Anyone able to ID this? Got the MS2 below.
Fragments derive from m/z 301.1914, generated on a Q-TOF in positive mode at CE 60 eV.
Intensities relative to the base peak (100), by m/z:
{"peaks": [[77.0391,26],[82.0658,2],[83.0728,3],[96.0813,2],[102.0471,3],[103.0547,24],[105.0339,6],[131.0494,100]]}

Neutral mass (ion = [M+H]+): 301.1914 - 1.0073 = 300.1841 Da.
Candidate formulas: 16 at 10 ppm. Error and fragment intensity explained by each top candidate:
C11H24N8S -1.1 ppm, 40%
C18H24N2O2 +1.2 ppm, 100%
C13H25ClN6 +4.0 ppm, 84%
The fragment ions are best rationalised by C18H24N2O2 (delta +1.2 ppm, RDBE 8).
Peak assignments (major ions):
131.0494 C9H7O+, loss of C9H18N2O
103.0547 C8H7+, loss of C10H18N2O2
83.0728 C5H9N+, loss of C13H16NO2
77.0391 C6H5+, loss of C12H20N2O2; phenyl
Assign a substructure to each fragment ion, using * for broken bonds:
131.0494 *Cc1cc2ccccc2o1
83.0728 *C1CCN(*)CC1
Everything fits c1ccc2oc(CNC3CCN(C4CCOC4)CC3)cc2c1, a C18H24N2O2 molecule.
